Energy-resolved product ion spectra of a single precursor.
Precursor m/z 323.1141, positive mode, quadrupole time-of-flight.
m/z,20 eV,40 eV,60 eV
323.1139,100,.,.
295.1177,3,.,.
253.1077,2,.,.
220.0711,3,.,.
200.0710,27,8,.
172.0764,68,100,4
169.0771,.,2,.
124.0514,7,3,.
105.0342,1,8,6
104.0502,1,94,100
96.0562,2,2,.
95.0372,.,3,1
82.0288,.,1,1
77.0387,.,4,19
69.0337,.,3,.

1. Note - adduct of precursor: [M+H]+
2. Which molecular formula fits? C17H14N4O3
3. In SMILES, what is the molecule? Cc1oc(-c2ccccc2)nc1Cc1nc(Cc2ccon2)no1
